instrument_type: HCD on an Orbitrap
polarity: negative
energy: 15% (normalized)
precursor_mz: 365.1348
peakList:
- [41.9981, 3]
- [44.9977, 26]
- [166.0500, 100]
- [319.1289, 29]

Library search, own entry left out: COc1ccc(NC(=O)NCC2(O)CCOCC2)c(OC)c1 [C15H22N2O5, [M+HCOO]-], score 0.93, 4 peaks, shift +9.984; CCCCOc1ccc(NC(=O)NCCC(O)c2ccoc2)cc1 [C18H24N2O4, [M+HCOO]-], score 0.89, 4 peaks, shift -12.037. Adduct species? [M+HCOO]-. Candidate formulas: C16H20N2O5 (-2.0 ppm), C11H20F4N2O4 (+2.1 ppm), C8H22ClFN6O4 (-2.8 ppm); 23 CHNOPSFCl formulas within 5 ppm. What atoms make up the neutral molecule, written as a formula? C16H20N2O5. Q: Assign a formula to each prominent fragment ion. 319.1289 C16H19N2O5-. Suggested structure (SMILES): COc1cccc(NC(=O)NCC(C)(O)c2ccco2)c1OC.
